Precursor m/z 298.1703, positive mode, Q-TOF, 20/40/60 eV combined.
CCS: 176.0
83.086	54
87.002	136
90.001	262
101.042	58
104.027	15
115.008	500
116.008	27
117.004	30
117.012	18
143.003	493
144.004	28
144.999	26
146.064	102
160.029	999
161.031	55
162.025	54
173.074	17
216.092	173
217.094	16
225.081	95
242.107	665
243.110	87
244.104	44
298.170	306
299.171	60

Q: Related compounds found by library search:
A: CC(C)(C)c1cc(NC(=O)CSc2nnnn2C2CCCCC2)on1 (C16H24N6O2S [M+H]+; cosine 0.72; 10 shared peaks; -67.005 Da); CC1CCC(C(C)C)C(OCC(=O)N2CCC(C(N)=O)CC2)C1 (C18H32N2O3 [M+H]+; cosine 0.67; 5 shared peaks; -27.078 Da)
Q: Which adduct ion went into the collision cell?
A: [M+H]+
Q: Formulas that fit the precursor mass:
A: C14H29Cl2NO (+1.4 ppm), C13H29ClNO2P (+2.0 ppm), C13H23N5OS (+2.3 ppm), C15H24ClN3O (+7.5 ppm), C15H21F2N3O (-7.6 ppm); 19 CHNOPSFCl formulas within 10 ppm
Q: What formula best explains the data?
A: C13H23N5OS
Q: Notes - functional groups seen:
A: amide, thioether
Q: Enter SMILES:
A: CC(C)(C)NC(=O)CSc1nnnn1C1CCCCC1
